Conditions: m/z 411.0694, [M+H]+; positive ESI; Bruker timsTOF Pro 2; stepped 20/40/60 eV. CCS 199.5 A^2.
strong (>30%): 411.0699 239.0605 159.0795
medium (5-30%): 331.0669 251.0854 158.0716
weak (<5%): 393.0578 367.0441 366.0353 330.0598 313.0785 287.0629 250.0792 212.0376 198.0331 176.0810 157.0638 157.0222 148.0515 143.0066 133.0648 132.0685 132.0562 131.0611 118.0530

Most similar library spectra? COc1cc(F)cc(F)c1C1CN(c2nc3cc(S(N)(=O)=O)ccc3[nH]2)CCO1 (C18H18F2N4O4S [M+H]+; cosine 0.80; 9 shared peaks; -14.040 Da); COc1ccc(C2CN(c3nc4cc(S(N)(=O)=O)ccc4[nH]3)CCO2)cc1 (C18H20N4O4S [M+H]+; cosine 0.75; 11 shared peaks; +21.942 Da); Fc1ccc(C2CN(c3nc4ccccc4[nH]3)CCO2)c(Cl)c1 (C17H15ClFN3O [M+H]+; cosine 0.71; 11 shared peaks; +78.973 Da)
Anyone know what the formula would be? C17H16ClFN4O3S
What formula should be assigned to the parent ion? C17H17ClFN4O3S+
Which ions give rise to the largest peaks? 198.0331 C7H8N3O2S+; 158.0716 C9H8N3+
Identify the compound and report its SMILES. c1(N2CCOC(c3ccc(F)cc3Cl)C2)nc2cc(S(N)(=O)=O)ccc2[nH]1
